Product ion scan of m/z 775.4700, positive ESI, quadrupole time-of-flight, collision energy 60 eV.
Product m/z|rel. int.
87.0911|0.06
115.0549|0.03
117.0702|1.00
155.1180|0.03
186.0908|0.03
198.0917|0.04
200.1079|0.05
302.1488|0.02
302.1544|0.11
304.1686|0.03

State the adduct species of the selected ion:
[2M+H]+
Proposed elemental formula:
C25H29N3O
Identify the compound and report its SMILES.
O=C(CCCc1c[nH]c2ccccc12)N1CCN(CC=Cc2ccccc2)CC1
Which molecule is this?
4-(1H-indol-3-yl)-1-[4-(3-phenylprop-2-en-1-yl)piperazin-1-yl]butan-1-one
